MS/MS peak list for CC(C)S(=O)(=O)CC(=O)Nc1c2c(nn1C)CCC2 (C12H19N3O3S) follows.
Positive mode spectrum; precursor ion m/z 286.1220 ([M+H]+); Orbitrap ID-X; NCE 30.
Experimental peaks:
mz,intensity
136.0870,12
138.1027,7
150.0790,3
164.0820,5
178.0977,9
179.1055,4
180.1132,100
286.1223,33
